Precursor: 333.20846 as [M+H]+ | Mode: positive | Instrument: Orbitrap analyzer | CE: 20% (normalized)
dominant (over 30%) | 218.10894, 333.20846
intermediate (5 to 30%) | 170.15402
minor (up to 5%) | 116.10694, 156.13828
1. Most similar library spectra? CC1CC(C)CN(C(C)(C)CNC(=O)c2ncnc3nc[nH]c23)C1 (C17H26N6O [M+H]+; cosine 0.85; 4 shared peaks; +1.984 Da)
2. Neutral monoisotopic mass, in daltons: 332.2012
3. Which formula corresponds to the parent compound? C18H25FN4O
4. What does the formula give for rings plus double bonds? 8
5. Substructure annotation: tertiary amine, benzene ring, morpholine, pyrimidine, aryl fluoride
6. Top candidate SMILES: CC1CN(C(C)(C)CNc2ncnc3ccc(F)cc23)CC(C)O1
